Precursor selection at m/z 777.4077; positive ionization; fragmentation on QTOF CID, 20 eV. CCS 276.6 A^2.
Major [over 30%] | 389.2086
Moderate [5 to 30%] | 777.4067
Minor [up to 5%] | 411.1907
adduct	[2M+H]+
neutral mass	388.1998
formula	C21H28N2O5
precursor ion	C42H57N4O10+
fragments	389.2086 C21H29N2O5+
